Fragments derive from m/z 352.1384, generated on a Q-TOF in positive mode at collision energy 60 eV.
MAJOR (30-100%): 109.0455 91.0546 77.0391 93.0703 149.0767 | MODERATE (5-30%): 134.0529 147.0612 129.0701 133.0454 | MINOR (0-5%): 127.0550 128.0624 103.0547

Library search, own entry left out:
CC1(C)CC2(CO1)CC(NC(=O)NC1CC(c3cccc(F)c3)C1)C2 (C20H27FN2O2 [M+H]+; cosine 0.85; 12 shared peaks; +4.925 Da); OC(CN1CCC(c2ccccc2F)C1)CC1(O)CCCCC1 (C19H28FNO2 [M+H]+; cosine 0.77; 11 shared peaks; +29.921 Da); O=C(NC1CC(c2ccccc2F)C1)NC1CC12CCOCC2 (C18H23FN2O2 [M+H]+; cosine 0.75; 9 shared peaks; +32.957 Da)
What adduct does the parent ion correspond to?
[M+H]+
State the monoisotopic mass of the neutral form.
351.1304
Based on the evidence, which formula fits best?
C18H22FNO3S
Formula, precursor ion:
C18H23FNO3S+
Q: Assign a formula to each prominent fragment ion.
149.0767 C10H10F+; 109.0455 C7H6F+; 93.0703 C7H9+; 91.0546 C7H7+; 77.0391 C6H5+
The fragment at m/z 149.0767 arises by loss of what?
C8H13NO3S
Structurally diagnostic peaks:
109.0455 = fluorobenzyl; 91.0546 = benzyl/tropylium; 77.0391 = phenyl
Structure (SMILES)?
O=C(C1CC12CCS(=O)(=O)CC2)N1CC(Cc2ccccc2F)C1
